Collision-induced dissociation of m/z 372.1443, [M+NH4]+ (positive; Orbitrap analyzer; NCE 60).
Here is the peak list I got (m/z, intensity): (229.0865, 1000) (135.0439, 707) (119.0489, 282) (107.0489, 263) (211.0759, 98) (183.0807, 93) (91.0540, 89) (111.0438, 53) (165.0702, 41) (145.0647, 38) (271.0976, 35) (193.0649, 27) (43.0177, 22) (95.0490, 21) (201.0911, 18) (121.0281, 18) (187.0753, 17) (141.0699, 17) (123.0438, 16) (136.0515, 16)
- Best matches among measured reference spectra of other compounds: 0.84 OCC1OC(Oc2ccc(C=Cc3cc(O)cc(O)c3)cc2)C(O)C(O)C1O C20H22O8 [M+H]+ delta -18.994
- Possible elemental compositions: C11H20FN4O6P (+0.1 ppm), C10H22ClF3N4O2S (+0.2 ppm), C20H18O6 (+0.4 ppm), C15H19ClF4N2O (-4.9 ppm); 50 CHNOPSFCl formulas within 5 ppm
- Formula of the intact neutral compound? C20H18O6
- Compound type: Phenylpropanoids and polyketides / Stilbenes
- Which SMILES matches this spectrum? CC(=O)Oc1ccc(C=Cc2cc(OC(C)=O)cc(OC(C)=O)c2)cc1
- Name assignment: triacetylresveratrol
